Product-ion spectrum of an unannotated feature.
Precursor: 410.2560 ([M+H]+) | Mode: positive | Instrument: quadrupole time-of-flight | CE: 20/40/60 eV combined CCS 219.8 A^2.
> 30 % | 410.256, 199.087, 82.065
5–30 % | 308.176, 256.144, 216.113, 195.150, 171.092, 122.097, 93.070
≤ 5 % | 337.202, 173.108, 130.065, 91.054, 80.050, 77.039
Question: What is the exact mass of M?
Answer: 409.2478
Question: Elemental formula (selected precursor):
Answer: C23H32N5O2+
Question: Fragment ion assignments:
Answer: 308.176 C19H22N3O+; 256.144 C15H18N3O+; 216.113 C12H14N3O+; 199.087 C12H11N2O+; 195.150 C11H19N2O+; 122.097 C8H12N+; 93.070 C7H9+; 82.065 C5H8N+
Question: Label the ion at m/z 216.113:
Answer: C12H14N3O+
Question: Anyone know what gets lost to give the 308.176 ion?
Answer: C4H10N2O
Question: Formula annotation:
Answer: C23H31N5O2
Question: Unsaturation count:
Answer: 11
Question: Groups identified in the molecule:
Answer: amide, tertiary amine, benzene ring, piperidine, pyrrolidine, pyrazole
Question: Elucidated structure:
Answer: Cc1cc(C)n(-c2ccc(C(=O)NC3CC4CCC(C3)N4CC(=O)N(C)C)cc2)n1
